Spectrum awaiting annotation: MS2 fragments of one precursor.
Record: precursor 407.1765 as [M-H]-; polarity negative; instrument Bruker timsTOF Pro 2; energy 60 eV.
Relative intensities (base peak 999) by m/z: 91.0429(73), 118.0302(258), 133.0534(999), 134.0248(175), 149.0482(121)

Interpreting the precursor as [M-H]- gives M = 407.1765 + 1.0073, i.e. 408.1838 Da.
Of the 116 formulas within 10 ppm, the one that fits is C19H28N4O4S (+1.6 ppm, RDBE 8).
Formulas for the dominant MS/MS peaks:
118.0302 C7H4NO-, loss of C12H23N3O3S
91.0429 C6H5N-, loss of C13H22N3O4S
The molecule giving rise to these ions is O=S(=O)(c1ccc(NC(C)=O)cc1)N1CCN(C(=O)N2CCCCCC2)CC1 (C19H28N4O4S).
